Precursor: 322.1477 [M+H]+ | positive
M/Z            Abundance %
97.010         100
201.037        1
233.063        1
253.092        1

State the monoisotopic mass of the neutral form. 321.1399. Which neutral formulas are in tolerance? C10H23N7OS2 (-0.4 ppm), C17H23NO3S (+1.7 ppm), C12H18F3N5O2 (-2.6 ppm), C11H24N5O2PS (+5.0 ppm); 14 CHNOPSFCl formulas within 5 ppm. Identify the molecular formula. C17H23NO3S. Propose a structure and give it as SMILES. c1(OCc2cccs2)ccc(CNC(C)(C)CO)cc1OC. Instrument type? Orbitrap ID-X. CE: NCE 20%.
